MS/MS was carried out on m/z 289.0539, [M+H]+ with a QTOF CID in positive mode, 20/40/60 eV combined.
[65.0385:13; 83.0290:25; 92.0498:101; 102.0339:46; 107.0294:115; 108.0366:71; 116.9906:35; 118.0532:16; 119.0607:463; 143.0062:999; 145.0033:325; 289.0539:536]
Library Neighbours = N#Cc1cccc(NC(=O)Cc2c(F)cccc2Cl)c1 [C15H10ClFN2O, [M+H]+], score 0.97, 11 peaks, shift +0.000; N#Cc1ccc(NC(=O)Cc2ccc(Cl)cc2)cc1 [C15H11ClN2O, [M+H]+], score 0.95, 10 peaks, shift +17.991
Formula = C15H10ClFN2O
Precursor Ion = C15H11ClFN2O+
Smiles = N#Cc1ccc(NC(=O)Cc2c(F)cccc2Cl)cc1
